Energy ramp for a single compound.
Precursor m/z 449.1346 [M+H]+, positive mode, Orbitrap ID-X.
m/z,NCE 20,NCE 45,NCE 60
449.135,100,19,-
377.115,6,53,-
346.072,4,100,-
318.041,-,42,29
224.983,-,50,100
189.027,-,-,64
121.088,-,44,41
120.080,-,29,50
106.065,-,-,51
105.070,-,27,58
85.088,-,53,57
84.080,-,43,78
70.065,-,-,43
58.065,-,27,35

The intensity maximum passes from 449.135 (C19H24F3N2O5S+) at low energy to 224.983 (C7H4F3O3S+) at high energy.
Neutral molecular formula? C19H23F3N2O5S. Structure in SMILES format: CC1OC2(CC3CCC(C2)N3S(=O)(=O)c2ccc(OC(F)(F)F)cc2)CN(C)C1=O.
